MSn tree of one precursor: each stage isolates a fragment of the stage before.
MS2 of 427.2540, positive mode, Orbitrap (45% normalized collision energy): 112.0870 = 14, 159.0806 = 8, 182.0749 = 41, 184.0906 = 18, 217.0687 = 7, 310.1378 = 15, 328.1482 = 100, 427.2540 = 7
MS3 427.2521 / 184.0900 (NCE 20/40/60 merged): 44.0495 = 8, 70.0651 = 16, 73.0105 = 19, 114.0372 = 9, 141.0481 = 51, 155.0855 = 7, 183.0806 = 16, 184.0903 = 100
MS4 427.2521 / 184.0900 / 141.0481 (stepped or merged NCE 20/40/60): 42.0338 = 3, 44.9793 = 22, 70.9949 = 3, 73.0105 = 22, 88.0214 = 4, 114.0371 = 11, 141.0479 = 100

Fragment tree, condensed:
C24H35N4OS+, minus C16H21NO gives C8H14N3S+, minus C2H5N gives C6H9N2S+
Adduct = [M+H]+
Formula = C24H34N4OS
Smiles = CC1CCN(Cc2csc(N3CCN(C(=O)CCCc4ccccc4)CC3)n2)CC1
Name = 1-(4-{4-[(4-METHYLPIPERIDIN-1-YL)METHYL]-1,3-THIAZOL-2-YL}PIPERAZIN-1-YL)-4-PHENYLBUTAN-1-ONE
